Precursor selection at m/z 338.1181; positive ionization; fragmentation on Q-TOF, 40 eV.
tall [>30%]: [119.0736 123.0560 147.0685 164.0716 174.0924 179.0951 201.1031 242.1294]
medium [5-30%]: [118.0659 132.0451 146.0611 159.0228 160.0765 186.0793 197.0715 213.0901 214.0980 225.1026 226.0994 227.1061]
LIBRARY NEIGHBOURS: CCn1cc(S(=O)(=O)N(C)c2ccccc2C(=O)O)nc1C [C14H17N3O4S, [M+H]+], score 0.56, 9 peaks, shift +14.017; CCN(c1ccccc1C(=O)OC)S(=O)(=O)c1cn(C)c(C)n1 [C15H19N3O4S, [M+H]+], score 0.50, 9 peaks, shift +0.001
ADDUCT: [M+H]+
FORMULA: C15H19N3O4S
SMILES: CCc1cccc(C(=O)OC)c1NS(=O)(=O)c1cn(C)c(C)n1
